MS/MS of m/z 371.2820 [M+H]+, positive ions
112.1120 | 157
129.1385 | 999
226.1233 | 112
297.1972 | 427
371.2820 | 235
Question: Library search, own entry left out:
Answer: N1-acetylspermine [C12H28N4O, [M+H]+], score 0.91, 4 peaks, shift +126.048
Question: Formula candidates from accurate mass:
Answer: C20H39N2O2P (-0.5 ppm), C19H35FN4O2 (+0.9 ppm), C21H39ClN2O (-1.0 ppm), C14H36ClFN8 (+3.2 ppm), C22H34N4O (+3.9 ppm); 8 CHNOPSFCl formulas within 5 ppm
Question: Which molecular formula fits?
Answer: C22H34N4O
Question: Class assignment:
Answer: Benzenoids / Naphthalenes
Question: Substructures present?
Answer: amide, primary amine, secondary amine, benzene ring
Question: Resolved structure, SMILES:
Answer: NCCCNCCCCNCCCNC(=O)Cc1cccc2ccccc12
Question: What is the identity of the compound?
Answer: Naspm
Question: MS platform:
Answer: Orbitrap ID-X
Question: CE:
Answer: NCE 20
